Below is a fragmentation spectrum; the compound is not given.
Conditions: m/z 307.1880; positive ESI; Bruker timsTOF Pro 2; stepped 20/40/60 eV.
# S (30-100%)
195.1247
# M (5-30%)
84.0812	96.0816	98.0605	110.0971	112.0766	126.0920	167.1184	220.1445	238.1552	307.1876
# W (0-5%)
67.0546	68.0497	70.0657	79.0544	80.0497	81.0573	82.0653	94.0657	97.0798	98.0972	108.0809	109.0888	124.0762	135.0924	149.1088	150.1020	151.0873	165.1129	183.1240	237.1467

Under [M+H]+, neutral M equals 307.1880 - 1.0073 = 306.1807 Da.
19 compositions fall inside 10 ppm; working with C14H22N6O2 (+1.0 ppm; RDBE 7).
Interpreting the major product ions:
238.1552 C12H20N3O2+, loss of C2H3N3
220.1445 C12H18N3O+, loss of C2H5N3O
195.1247 C9H15N4O+, loss of C5H8N2O
167.1184 C9H15N2O+, loss of C5H8N4O
126.0920 C7H12NO+, loss of C7H11N5O
112.0766 C6H10NO+, loss of C8H13N5O
110.0971 C7H12N+, loss of C7H11N5O2
98.0605 C5H8NO+, loss of C9H15N5O
96.0816 C6H10N+, loss of C8H13N5O2
Cleaved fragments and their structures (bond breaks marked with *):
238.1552 *CC1(O)CCCN(Cc2noc(C(C)C)n2)C1
220.1445 *CC1(*)CCCN(Cc2noc(C(C)C)n2)C1
195.1247 *CN1CCCC(O)(Cn2ccnn2)C1
126.0920 *CN1CCCC(O)(C*)C1
Compound: CC(C)c1nc(CN2CCCC(O)(Cn3ccnn3)C2)no1; Formula: C14H22N6O2
